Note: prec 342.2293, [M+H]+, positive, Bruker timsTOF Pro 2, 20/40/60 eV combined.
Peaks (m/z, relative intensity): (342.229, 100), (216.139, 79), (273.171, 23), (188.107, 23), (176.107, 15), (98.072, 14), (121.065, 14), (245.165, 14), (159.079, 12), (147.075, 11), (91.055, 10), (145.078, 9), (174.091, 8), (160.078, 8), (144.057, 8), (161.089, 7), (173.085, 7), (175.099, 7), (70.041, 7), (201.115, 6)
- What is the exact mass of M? 341.2216
- Elemental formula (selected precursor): C19H28N5O+
- Identify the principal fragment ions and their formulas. 273.171 C15H21N4O+; 216.139 C14H18NO+; 188.107 C12H14NO+; 176.107 C11H14NO+; 98.072 C4H8N3+
- m/z 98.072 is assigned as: C4H8N3+
- Name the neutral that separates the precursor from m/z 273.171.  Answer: C4H7N
- Indicative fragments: 91.055 = benzyl/tropylium
- What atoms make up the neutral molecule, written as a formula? C19H27N5O
- Hydrogen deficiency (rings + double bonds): 9
- Which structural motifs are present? methoxy, secondary amine, tertiary amine, benzene ring, pyrrolidine
- Tentative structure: CCn1ncnc1CNC1CCN(C2CC2)C1c1cccc(OC)c1
- State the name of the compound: 1-cyclopropyl-N-[(1-ethyl-1H-1,2,4-triazol-5-yl)methyl]-2-(3-methoxyphenyl)pyrrolidin-3-amine
